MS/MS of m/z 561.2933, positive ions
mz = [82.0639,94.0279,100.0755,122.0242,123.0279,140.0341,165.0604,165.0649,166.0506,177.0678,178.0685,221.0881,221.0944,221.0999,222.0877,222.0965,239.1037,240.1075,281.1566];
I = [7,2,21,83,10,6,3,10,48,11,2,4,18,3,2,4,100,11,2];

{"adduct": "[2M+H]+", "neutral_mass": "280.1423", "formula": "C14H20N2O4", "smiles": "CC(C)OCC1CN(C(=O)c2cc[nH]c(=O)c2)CCO1", "name": "4-{2-[(propan-2-yloxy)methyl]morpholine-4-carbonyl}-1,2-dihydropyridin-2-one", "instrument": "Bruker timsTOF Pro 2", "collision_energy": "60 eV", "ccs": "235.4"}
